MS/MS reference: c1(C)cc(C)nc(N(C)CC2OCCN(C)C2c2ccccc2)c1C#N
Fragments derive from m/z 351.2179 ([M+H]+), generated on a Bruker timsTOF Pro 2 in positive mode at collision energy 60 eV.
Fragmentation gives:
ms2:
  - [77.0390, 197, "C6H5+"]
  - [104.0499, 290, "C7H6N+"]
  - [106.0655, 232, "C7H8N+"]
  - [131.0610, 397, "C8H7N2+"]
  - [132.0683, 183, "C8H8N2+"]
  - [133.0764, 500, "C8H9N2+"]
  - [146.0843, 120, "C9H10N2+"]
  - [147.0915, 294, "C9H11N2+"]
  - [148.0878, 131, "C8H10N3+"]
  - [159.0795, 232, "C11H11O+"]
  - [174.1029, 999, "C10H12N3+"]
